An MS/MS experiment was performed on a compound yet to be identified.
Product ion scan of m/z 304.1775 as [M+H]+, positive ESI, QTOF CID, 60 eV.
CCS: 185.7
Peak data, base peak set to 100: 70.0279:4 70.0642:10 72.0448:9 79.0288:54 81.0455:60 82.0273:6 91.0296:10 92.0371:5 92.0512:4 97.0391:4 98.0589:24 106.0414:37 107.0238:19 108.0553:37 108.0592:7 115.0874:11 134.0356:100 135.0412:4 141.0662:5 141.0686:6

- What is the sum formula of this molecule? C15H21N5O2
- Molecular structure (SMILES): CC(C)(C)n1cc(C#N)cc1NC(=O)NCC1CCC(=O)N1
